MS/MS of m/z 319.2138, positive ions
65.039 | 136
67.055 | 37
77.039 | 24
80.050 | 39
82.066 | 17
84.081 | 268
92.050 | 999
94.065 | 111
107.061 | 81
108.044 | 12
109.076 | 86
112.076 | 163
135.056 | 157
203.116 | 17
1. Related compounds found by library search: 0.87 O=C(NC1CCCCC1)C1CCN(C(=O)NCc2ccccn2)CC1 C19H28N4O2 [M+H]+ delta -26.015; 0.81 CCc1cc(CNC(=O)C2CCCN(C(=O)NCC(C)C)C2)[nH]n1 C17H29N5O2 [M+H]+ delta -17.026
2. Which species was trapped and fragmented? [M+H]+
3. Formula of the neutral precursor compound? C17H26N4O2
4. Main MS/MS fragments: 112.076 C6H10NO+; 92.050 C6H6N+; 84.081 C5H10N+
5. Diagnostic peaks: 84.081 = tetrahydropyridinium (piperidine type)
6. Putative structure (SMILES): CC(C)N(C)C(=O)N1CCC(C(=O)NCc2cccnc2)CC1
7. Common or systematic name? N1-methyl-N1-(propan-2-yl)-N4-[(pyridin-3-yl)methyl]piperidine-1,4-dicarboxamide
8. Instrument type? Bruker timsTOF Pro 2
9. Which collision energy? 60 eV
10. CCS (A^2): 172.7
